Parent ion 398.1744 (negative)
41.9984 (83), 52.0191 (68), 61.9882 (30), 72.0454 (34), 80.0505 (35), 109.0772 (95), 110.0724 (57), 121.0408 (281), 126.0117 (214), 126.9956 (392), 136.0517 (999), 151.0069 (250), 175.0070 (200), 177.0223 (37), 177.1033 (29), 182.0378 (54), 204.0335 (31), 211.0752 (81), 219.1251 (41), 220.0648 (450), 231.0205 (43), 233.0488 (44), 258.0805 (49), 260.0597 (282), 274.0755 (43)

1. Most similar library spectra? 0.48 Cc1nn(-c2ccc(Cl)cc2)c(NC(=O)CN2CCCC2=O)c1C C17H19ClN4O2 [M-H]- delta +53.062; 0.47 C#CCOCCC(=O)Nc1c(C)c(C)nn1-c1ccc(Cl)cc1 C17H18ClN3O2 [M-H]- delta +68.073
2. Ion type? [M-H]-
3. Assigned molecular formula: C21H26ClN5O
4. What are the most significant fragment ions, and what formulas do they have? 260.0597 C13H11ClN3O-, 220.0648 C11H11ClN3-, 136.0517 C6H6N3O-, 121.0408 C6H5N2O-, 109.0772 C6H9N2-
5. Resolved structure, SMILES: Cc1nn(-c2ccc(Cl)cc2)c(NC(=O)C(C)Cc2c(C)nn(C)c2C)c1C
6. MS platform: Orbitrap ID-X
7. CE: NCE 60
